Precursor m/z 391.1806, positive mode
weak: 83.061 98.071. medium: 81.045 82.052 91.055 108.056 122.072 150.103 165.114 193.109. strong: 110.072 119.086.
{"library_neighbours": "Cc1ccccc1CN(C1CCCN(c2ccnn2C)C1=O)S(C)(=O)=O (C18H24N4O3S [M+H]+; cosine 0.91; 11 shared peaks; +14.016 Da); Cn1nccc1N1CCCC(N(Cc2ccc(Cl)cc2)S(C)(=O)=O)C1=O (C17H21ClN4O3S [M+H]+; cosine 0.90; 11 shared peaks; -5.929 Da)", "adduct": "[M+H]+", "formula": "C19H26N4O3S", "fragments": "165.114 C8H13N4+; 150.103 C8H12N3+; 119.086 C9H11+; 110.072 C5H8N3+; 91.055 C7H7+", "diagnostic_ions": "91.055 = benzyl/tropylium", "smiles": "Cc1cc(C)cc(CN(C2CCCN(c3ccnn3C)C2=O)S(C)(=O)=O)c1", "instrument": "Bruker timsTOF Pro 2", "collision_energy": "60 eV", "ccs": "195.4"}
